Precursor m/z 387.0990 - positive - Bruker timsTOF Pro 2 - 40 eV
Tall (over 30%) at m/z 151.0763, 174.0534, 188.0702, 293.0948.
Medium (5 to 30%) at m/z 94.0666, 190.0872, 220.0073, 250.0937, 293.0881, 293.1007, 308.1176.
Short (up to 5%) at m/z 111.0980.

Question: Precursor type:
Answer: [M+Na]+
Question: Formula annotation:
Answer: C17H20N2O5S
Question: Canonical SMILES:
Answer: COc1ccc(CNC(=O)c2ccccc2NS(C)(=O)=O)cc1OC
